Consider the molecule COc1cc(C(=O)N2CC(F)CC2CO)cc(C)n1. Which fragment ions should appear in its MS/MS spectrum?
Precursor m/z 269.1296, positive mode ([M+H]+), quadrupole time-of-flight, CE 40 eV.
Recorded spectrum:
Large, above 30% of base peak at m/z 219.0924 [C12H12FN2O+]; 90.0338 [C6H4N+]; 123.0688.
Medium, 5-30% at m/z 120.0433 [C7H6NO+].
Ion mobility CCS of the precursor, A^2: 161.3
